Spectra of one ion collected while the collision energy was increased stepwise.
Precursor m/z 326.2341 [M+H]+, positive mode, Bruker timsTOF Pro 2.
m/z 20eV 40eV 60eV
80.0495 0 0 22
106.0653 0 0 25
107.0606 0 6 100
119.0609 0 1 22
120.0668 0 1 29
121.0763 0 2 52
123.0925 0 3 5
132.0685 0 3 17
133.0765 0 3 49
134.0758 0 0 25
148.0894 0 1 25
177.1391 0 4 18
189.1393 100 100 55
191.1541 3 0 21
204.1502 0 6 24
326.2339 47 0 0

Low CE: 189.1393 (C12H17N2+) most intense. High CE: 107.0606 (C6H7N2+) most intense.
FRAGMENTS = 204.1502 C12H18N3+, 191.1541 C12H19N2+, 189.1393 C12H17N2+, 177.1391 C11H17N2+, 133.0765 C8H9N2+, 132.0685 C8H8N2+, 121.0763 C7H9N2+, 120.0668 C7H8N2+
FORMULA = C19H27N5
SMILES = c1cnc(C)c(C(C)NCc2ccc(N3CCCCCC3)nc2)n1
NAME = {[6-(azepan-1-yl)pyridin-3-yl]methyl}[1-(3-methylpyrazin-2-yl)ethyl]amine
